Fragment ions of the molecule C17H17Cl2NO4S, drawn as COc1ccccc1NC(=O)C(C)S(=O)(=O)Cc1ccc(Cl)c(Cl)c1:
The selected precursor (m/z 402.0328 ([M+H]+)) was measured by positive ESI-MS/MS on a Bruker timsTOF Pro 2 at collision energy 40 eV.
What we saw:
s over 30% | 123.069 [C7H9NO+] 158.977 [C7H5Cl2+]
m 5 to 30% | 108.045 [C6H6NO+] 148.077 [C9H10NO+] 179.095 [C10H13NO2+] 282.040
Collision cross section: 174.8
